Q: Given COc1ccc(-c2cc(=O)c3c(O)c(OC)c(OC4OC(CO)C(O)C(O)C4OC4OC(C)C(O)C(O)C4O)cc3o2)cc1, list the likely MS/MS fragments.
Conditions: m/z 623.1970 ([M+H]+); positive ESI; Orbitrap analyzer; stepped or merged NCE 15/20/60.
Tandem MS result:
119.0490 <4>
147.0439 <13> (C9H7O2+)
168.0054 <7> (C7H4O5+)
300.0630 <78> (C16H12O6+)
309.0972 <6> (C15H17O7+)
315.0866 <100> (C17H15O6+)
477.1395 <7> (C23H25O11+)
623.1971 <3> (C29H35O15+)
